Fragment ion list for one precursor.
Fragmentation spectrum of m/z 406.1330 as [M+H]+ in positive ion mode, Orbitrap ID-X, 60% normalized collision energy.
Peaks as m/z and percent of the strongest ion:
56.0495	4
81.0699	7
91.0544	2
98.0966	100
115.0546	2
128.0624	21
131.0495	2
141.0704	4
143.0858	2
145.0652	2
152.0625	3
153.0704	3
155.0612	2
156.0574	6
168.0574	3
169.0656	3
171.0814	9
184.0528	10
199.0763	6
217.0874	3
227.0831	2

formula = C20H23NO6S
smiles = c1ccc(Oc2ccc(S(=O)(=O)NC3(C(=O)O)CCCCC3)cc2)c(OC)c1
